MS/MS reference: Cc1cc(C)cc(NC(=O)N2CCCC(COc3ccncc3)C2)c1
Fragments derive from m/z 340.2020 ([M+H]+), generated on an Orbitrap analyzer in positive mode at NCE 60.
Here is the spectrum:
m/z = 189.102 height = 0.031 ion = C11H13N2O+
m/z = 160.076 height = 0.213 ion = C10H10NO+
m/z = 98.096 height = 0.366 ion = C6H12N+
m/z = 81.070 height = 0.027 ion = C6H9+
m/z = 70.065 height = 0.028 ion = C4H8N+
m/z = 69.070 height = 0.141 ion = C5H9+
m/z = 56.049 height = 0.033 ion = C3H6N+
m/z = 44.049 height = 1.000 ion = C2H6N+
